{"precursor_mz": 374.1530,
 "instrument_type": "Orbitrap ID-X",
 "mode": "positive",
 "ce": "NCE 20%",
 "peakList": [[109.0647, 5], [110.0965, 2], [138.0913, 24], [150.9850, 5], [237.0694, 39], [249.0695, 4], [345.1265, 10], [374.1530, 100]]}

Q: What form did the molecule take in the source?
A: [M+H]+
Q: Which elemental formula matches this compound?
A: C19H23N3O3S
Q: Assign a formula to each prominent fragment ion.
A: 345.1265 C18H21N2O3S+, 249.0695 C12H13N2O2S+, 237.0694 C11H13N2O2S+, 150.9850 C7H3O2S+, 138.0913 C8H12NO+, 109.0647 C7H9O+
Q: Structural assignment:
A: O=C(c1cc2occc2s1)N1CCN(C(=O)C2CC23CCNCC3)CC1
